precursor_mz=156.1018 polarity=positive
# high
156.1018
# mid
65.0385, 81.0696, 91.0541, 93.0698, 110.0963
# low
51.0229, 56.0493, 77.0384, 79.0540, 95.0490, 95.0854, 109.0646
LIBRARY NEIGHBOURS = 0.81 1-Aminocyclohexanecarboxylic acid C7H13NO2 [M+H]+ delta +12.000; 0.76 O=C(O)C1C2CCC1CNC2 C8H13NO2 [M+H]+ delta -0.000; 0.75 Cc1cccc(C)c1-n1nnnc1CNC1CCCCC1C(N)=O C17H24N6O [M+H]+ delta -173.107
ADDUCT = [M+H]+
CANDIDATE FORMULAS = C8H13NO2 (-0.7 ppm)
FORMULA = C8H13NO2
SMILES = O=C(O)C12CCC(CC1)NC2
INSTRUMENT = Orbitrap ID-X, MSn scans merged into one pseudo-MS2
COLLISION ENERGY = NCE 20/40/45/60 merged
